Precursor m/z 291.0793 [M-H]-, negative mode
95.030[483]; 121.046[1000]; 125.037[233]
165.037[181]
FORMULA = C14H13FN2O4
FRAGMENTS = 165.037 C9H6FO2-; 121.046 C8H6F-; 95.030 C6H4F-
SMILES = Cc1cc(C(=O)NC(CC(=O)O)c2ccc(F)cc2)on1
INSTRUMENT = Bruker timsTOF Pro 2
COLLISION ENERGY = 40 eV
CCS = 169.2
